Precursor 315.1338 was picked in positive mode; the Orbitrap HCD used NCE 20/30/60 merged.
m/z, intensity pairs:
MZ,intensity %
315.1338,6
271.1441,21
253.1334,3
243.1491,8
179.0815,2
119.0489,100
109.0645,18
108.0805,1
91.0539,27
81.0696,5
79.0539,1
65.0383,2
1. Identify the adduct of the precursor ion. [M+H]+
2. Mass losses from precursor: CO2 (carbon dioxide) to 271.1441
3. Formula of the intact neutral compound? C17H18N2O4
4. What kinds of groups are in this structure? carboxylic acid; amide; benzene ring; piperidine
5. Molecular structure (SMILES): OC(=O)c1ncoc1C1CCN(C(=O)c2ccc(C)cc2)CC1
